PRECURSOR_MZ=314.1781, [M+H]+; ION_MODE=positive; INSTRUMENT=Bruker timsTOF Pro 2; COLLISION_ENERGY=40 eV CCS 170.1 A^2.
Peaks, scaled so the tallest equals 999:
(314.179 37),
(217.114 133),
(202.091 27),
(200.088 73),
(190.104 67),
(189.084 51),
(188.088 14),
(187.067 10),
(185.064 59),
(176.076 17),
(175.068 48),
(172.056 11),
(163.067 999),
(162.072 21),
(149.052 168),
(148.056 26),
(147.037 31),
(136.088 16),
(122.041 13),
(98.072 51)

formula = C17H20FN5
rdbe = 10
groups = aniline nitrogen, nitrile, benzene ring, piperidine, aryl fluoride
smiles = Cc1nc(C)n(CC2CCCN(c3cccc(F)c3C#N)C2)n1
name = 2-{3-[(3,5-dimethyl-1H-1,2,4-triazol-1-yl)methyl]piperidin-1-yl}-6-fluorobenzonitrile
